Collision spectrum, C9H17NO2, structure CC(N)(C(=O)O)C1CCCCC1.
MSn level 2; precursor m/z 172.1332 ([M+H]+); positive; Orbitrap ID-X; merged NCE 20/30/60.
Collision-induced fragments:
[44.049, 0.102];
[55.054, 0.070];
[67.054, 0.312];
[79.054, 0.063];
[81.070, 0.182];
[109.101, 0.305];
[126.128, 1.000];
[172.133, 0.204]
